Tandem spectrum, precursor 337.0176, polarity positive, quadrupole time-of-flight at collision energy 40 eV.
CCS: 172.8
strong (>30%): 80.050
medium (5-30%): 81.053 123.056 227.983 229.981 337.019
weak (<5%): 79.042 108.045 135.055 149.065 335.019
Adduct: [M+H]+
Which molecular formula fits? C14H13BrN2O3
Predicted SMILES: C=C(Br)COC(=O)c1ccc(-n2c(C)c[nH]c2=O)cc1
